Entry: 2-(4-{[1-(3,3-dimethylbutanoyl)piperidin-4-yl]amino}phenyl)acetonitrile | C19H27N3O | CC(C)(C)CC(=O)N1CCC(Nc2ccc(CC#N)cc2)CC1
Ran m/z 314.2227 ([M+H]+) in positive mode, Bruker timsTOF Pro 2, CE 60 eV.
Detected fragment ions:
| m/z | rel. int. | ion |
|---|---|---|
| 82.0658 | 10 | C5H8N+ |
| 84.0812 | 100 | C5H10N+ |
| 91.0551 | 63 | C7H7+ |
| 116.0620 | 18 | C9H8+ |
| 129.0709 | 19 | C10H9+ |
| 130.0640 | 10 | C9H8N+ |
| 131.0861 | 34 | C10H11+ |
| 159.0812 | 33 |  |
CCS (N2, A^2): 178.5
